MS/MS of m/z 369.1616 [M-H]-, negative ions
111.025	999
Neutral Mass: 370.1693
Formula: C21H23FN2O3
Fragments: 111.025 C6H4FO-
Smiles: O=C(CCCOc1ccc(F)cc1)Nc1ccc(C(=O)N2CCCC2)cc1
Name: 4-(4-fluorophenoxy)-N-[4-(pyrrolidine-1-carbonyl)phenyl]butanamide
Instrument: Bruker timsTOF Pro 2
Collision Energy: 20 eV
Ccs: 199.7
